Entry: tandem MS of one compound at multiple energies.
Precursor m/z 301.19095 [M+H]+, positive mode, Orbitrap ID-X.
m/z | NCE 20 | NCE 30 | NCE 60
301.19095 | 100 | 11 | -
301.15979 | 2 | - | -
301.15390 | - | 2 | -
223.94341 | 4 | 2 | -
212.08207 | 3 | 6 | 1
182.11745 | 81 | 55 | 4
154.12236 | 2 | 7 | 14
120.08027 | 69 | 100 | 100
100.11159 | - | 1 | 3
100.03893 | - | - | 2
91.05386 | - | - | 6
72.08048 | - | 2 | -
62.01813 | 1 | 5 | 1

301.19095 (C18H25N2O2+) is most intense at low collision energy but is overtaken by 120.08027 (C8H10N+) at high collision energy.
FORMULA	C18H24N2O2
SMILES	Cc1ccccc1N1CC(C(=O)N2CCCCCC2)CC1=O
NAME	4-(azepan-1-ylcarbonyl)-1-(2-methylphenyl)pyrrolidin-2-one
